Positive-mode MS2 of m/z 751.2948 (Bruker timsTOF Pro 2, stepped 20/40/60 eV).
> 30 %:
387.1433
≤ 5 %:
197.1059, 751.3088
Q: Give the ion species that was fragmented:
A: [2M+Na]+
Q: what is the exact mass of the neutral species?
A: 364.1535
Q: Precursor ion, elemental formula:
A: C40H40N8NaO6+
Q: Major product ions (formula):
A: 387.1433 C20H20N4NaO3+
Q: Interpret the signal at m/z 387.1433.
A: C20H20N4NaO3+
Q: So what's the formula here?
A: C20H20N4O3
Q: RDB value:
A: 13
Q: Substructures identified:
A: lactam, urea, benzene ring, indole
Q: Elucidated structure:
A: CCN(Cc1ccc2[nH]ccc2c1)C(=O)Nc1ccc2c(c1)OCC(=O)N2
